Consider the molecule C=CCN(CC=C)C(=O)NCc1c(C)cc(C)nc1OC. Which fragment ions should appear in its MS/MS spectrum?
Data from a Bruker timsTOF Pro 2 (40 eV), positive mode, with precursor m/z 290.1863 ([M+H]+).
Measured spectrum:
150.0920	100	C9H12NO+
120.0814	70	C8H10N+
193.0977	21	C10H13N2O2+
135.0684	19	C8H9NO+
122.0971	19	C8H12N+
138.0920	16	C8H12NO+
118.0654	8	C8H8N+
107.0729	8	C7H9N+
106.0656	8	C7H8N+
91.0547	6	C7H7+
93.0702	5
117.0704	3
77.0390	3	C6H5+
79.0549	3	C6H7+
116.0501	3	C8H6N+
123.0685	2	C7H9NO+
Collision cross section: 169.5
